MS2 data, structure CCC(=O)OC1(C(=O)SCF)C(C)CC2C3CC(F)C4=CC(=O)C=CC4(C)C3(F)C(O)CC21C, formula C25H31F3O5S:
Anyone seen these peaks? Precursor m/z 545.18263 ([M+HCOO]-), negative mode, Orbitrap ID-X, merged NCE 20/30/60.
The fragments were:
# tall [> 30 %]
44.99775 [CHO2-] 64.98617 [CH2FS-] 329.15449 413.17590 545.18091
# medium [5–30 %]
433.18250
